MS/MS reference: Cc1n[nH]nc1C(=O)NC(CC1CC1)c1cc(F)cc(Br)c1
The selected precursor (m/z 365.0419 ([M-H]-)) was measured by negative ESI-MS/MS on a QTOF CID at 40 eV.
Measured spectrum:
{"mz": [78.9193, 80.0509, 82.0414, 109.0284, 150.0670, 172.9406, 309.9886, 365.0425],
 "h": [1.00, 0.07, 0.08, 0.04, 0.06, 0.07, 0.27, 0.24],
 "assignment": ["Br-", "C5H6N-", "C3H4N3-", "C4H3N3O-", "C7H8N3O-", "C6H3BrF-", "C11H8BrFN4O-", "C15H15BrFN4O-"]}
CCS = 184.4
